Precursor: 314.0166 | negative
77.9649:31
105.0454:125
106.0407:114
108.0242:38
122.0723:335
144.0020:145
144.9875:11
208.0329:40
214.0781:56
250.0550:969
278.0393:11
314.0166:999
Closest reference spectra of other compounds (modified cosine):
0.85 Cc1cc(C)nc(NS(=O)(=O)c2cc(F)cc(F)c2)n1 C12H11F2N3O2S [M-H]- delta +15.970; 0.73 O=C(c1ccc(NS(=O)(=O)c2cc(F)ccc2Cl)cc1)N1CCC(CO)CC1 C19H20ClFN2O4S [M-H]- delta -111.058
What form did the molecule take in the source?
[M-H]-
Based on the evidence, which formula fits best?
C12H11ClFN3O2S
Contained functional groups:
sulfonamide; benzene ring; pyrimidine; aryl fluoride; aryl chloride
What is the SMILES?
Cc1cc(C)nc(NS(=O)(=O)c2cc(F)ccc2Cl)n1
Which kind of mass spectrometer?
Bruker timsTOF Pro 2
Energy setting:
stepped 20/40/60 eV
Collision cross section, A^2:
163.5
